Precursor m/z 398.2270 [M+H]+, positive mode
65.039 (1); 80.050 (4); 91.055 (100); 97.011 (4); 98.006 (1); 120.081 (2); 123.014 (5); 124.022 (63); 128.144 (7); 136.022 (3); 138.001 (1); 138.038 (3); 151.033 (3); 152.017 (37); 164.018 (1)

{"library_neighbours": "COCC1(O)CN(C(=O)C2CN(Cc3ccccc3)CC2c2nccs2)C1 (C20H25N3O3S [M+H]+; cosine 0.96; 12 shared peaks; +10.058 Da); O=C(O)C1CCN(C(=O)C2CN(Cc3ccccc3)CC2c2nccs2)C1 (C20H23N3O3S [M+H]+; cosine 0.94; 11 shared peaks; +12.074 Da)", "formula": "C23H31N3OS", "groups": "amide, tertiary amine, benzene ring, piperidine, pyrrolidine, thiazole", "smiles": "CC(C)C1CCCN(C(=O)C2CN(Cc3ccccc3)CC2c2nccs2)C1", "instrument": "Bruker timsTOF Pro 2", "collision_energy": "60 eV", "ccs": "198.5"}
